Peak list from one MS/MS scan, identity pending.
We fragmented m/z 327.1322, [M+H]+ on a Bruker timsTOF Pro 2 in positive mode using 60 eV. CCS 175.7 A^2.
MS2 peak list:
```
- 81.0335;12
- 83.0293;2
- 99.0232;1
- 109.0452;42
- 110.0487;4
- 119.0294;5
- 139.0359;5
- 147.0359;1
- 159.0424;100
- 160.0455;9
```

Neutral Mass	326.1242
Formula	C16H17F3N2O2
Groups	amide, tertiary amine, benzene ring, furan, trifluoromethyl
Smiles	C(c1ccc(C(F)(F)F)cc1)N(C)CC(=O)NCc1ccco1
